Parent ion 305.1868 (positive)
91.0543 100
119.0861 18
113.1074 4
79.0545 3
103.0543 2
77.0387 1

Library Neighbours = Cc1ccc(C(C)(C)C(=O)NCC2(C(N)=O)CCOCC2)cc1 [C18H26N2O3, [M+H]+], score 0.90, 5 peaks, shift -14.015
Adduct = [M+H]+
Neutral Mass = 304.1787
Formula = C17H24N2O3
Smiles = CC(C(=O)O)N1CCN(C(=O)C(C)(C)c2ccccc2)CC1
Instrument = Bruker timsTOF Pro 2
Collision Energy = 60 eV
Ccs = 173.1
